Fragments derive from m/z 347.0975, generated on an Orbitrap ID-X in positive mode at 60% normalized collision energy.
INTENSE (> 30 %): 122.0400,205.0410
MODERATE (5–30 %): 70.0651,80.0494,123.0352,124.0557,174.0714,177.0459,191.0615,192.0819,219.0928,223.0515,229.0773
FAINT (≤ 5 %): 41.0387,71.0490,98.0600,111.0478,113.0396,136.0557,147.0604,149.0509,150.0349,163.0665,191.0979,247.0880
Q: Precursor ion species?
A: [M+H]+
Q: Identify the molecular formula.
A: C16H15FN4O2S
Q: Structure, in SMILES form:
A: CCCOc1cn(-c2ccc(F)cc2)nc1C(=O)Nc1nccs1
